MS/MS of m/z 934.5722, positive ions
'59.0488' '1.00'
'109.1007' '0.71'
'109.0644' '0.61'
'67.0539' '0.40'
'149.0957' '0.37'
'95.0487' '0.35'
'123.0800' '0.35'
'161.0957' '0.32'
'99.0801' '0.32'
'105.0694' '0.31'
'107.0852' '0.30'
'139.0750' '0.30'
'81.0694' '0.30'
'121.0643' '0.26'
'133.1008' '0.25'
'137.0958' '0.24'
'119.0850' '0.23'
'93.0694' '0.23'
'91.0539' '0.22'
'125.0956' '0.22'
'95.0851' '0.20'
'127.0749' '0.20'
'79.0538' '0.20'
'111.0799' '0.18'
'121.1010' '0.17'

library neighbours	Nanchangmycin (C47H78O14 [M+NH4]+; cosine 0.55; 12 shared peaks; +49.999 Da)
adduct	[M+NH4]+
formula	C47H80O17
fragments	149.0957 C10H13O+; 123.0800 C8H11O+; 109.1007 C8H13+; 109.0644 C7H9O+; 99.0801 C6H11O+; 95.0487 C6H7O+; 67.0539 C5H7+; 59.0488 C3H7O+
np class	Polyketides > Polyethers
smiles	COC1CC(OC2CC(C3OC(C)(O)C(C)CC3C)OC2C2(C)CCC(C3(C)CCC4(CC(O)C(C)C(C(C)C5OC(O)(CC(=O)O)C(C)C(OC)C5OC)O4)O3)O2)OC(C)C1OC
name	Maduramicin
reported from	Actinomadura yumaensis
instrument	Orbitrap ID-X
collision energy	NCE 60
